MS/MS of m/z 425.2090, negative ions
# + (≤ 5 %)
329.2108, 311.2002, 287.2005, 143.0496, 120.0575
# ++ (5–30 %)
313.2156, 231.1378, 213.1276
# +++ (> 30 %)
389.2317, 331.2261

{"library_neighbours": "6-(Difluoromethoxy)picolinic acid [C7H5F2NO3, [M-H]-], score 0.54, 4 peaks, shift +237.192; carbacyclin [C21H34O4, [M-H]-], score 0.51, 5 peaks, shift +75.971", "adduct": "[M+Cl]-", "neutral_mass": "390.2406", "candidate_formulas": "C16H31FN6O4 (+1.3 ppm), C23H34O5 (-2.6 ppm), C10H32FN10O3P (+4.0 ppm), C19H30N6O3 (+4.3 ppm); 20 CHNOPSFCl formulas within 5 ppm", "formula": "C23H34O5", "fragments": "389.2317 C23H33O5-, 331.2261 C21H31O3-, 313.2156 C21H29O2-, 231.1378 C15H19O2-, 213.1276 C15H17O-", "name": "Treprostinil", "smiles": "CCCCCC(O)CCC1C(O)CC2Cc3c(cccc3OCC(=O)O)CC21", "instrument": "Orbitrap ID-X", "collision_energy": "merged NCE 15/20/60"}
